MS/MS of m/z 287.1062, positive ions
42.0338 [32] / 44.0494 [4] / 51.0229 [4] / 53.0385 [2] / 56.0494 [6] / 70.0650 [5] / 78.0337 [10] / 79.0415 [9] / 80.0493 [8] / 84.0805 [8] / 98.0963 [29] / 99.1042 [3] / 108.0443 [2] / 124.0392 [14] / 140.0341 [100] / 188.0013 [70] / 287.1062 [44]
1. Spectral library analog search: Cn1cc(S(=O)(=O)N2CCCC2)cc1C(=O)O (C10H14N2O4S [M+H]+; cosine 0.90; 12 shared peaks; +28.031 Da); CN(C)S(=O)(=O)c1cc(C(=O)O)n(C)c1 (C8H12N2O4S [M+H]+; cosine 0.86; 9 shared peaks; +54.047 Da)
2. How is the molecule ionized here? [M+H]+
3. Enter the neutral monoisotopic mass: 286.0987
4. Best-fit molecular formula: C12H18N2O4S
5. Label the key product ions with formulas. 188.0013 C6H6NO4S+; 124.0392 C6H6NO2+; 98.0963 C6H12N+; 84.0805 C5H10N+; 80.0493 C5H6N+; 79.0415 C5H5N+; 78.0337 C5H4N+; 42.0338 C2H4N+
6. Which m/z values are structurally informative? 84.0805 = tetrahydropyridinium (piperidine type)
7. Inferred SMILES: CC1CCCN(S(=O)(=O)c2cc(C(=O)O)n(C)c2)C1
8. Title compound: 1-METHYL-4-[(3-METHYLPIPERIDIN-1-YL)SULFONYL]-1H-PYRROLE-2-CARBOXYLIC ACID
9. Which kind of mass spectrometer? Orbitrap ID-X, MSn scans merged into one pseudo-MS2
10. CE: NCE 20/30/40/60 merged
